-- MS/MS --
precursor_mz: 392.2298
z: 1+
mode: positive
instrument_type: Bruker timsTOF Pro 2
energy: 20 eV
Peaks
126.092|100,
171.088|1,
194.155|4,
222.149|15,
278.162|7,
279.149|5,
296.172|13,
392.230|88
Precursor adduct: [M+H]+
Suggest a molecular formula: C19H29N5O4
2D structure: CC(C)(NC(=O)C1CCC(NC(=O)C2CCCC2)CC1)c1noc(C(N)=O)n1
